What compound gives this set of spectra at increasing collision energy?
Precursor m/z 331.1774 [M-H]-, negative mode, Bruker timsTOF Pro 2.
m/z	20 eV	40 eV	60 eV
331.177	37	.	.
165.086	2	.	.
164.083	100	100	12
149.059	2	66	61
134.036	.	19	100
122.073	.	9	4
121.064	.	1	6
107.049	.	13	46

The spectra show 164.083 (C8H10N3O-) as the strongest signal at low energy, with 134.036 (C6H4N3O-) taking its place at high energy.
What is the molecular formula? C17H24N4O3. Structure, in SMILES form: CC(=O)N(C)c1ccc(NC(=O)NC2CCCC3OCCC23)cn1.
